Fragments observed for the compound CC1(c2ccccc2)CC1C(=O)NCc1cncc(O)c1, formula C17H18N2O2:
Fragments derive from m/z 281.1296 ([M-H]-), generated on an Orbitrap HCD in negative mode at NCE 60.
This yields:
m 5 to 30% | 70.0292 / 122.0240 / 131.0861 / 149.0347
s over 30% | 41.9980 / 94.0292 / 107.0371 / 121.0401 / 123.0558
